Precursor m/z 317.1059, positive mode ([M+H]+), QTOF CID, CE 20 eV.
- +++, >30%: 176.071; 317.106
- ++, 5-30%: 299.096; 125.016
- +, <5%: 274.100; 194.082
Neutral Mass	316.0979
Precursor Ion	C17H18ClN2O2+
Fragments	299.096 C17H16ClN2O+; 176.071 C10H10NO2+; 125.016 C7H6Cl+
Neutral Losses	H2O (water) to 299.096
Diagnostic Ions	125.016 = chlorobenzyl
Formula	C17H17ClN2O2
Rdbe	10
Groups	amide; benzene ring; pyridine; aryl chloride
Smiles	O=C(NCc1cccc(Cl)c1)c1cc2c([nH]c1=O)CCCC2
